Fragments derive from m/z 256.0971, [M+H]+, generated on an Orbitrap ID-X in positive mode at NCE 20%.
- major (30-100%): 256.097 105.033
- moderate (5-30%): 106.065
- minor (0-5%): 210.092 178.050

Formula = C15H13NO3
Groups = carboxylic acid, ketone, benzene ring
Smiles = OC(=O)C1CCn2c(C(=O)c3ccccc3)ccc21
Name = Ketorolac
